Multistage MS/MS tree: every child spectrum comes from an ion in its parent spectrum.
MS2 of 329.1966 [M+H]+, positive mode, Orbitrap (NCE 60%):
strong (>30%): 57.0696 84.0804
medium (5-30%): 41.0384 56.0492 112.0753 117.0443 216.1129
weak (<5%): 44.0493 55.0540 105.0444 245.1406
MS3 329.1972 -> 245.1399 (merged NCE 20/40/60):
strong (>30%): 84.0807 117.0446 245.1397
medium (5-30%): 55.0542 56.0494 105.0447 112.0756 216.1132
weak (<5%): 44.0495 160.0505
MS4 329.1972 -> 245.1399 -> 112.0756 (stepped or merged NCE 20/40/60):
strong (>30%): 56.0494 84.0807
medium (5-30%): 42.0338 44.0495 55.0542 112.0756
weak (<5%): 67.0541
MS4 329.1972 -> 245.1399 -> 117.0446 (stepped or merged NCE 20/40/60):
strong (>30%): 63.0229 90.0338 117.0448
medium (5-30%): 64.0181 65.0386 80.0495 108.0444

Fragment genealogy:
C18H25N4O2+ -(C5H8O)-> C13H17N4O+ -(C7H7N3)-> C6H10NO+
C18H25N4O2+ -(C5H8O)-> C13H17N4O+ -(C6H12N2O)-> C7H5N2+
Formula	C18H24N4O2
Smiles	CCC(C)C(=O)N1CCCC(C(=O)NCc2ccnc(C#N)c2)C1
